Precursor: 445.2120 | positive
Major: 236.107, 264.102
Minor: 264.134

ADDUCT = [M+H]+
CANDIDATE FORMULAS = C20H38Cl2O6 (+0.4 ppm), C27H28N2O4 (-0.4 ppm), C17H32ClF3N6S (-0.6 ppm), C22H37ClN2OS2 (+2.6 ppm); 81 CHNOPSFCl formulas within 5 ppm
FORMULA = C27H28N2O4
CLASS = Carboxylic acids and derivatives
GROUPS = amide, lactam, methoxy, benzene ring
SMILES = c1cccc(CC(C(=O)NCCc2ccc(OC)c(OC)c2)N2Cc3ccccc3C2=O)c1
INSTRUMENT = Orbitrap ID-X
COLLISION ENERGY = NCE 20%
